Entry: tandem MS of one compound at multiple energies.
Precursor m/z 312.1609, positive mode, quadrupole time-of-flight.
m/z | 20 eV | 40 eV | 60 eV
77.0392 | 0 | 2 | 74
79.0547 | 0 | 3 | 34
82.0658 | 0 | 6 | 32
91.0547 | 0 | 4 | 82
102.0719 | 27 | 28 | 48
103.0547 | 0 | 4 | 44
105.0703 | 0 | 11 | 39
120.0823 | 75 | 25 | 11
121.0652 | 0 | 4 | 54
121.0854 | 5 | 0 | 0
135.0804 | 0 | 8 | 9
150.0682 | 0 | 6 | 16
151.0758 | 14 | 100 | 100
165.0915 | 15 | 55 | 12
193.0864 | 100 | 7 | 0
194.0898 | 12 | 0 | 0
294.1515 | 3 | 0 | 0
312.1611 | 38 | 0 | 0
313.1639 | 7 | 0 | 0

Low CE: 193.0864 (C11H13O3+) most intense. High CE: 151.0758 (C9H11O2+) most intense.
Q: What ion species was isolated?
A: [M+H]+
Q: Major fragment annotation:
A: 193.0864 C11H13O3+, 165.0915 C10H13O2+, 151.0758 C9H11O2+, 121.0652 C8H9O+, 120.0823 C5H11FNO+, 105.0703 C8H9+, 103.0547 C8H7+, 102.0719 C5H9FN+
Q: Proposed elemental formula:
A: C16H22FNO4
Q: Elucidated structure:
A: COc1cc(CCC(=O)N2CC(F)CC2CO)cc(OC)c1
